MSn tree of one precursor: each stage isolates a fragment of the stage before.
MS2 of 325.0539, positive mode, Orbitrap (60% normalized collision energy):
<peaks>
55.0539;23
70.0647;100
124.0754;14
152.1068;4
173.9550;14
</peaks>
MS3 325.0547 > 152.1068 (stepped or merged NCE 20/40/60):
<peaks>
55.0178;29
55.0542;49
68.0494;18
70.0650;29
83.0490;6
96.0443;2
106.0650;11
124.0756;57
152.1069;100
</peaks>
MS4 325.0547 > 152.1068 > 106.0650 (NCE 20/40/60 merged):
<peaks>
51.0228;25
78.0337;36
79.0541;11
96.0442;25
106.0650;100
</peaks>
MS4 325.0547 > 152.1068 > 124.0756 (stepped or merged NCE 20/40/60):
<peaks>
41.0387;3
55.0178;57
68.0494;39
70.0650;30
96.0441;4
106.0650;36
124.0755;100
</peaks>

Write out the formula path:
C14H18BrN2O2+ -(C5H4BrNO)-> C9H14NO+ -(C2H6O)-> C7H8N+
C14H18BrN2O2+ -(C5H4BrNO)-> C9H14NO+ -(C2H4)-> C7H10NO+
Question: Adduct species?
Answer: [M+H]+
Question: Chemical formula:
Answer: C14H17BrN2O2
Question: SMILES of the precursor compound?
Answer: O=C(C1CCC1)N1CCC(Oc2ccc(Br)cn2)C1
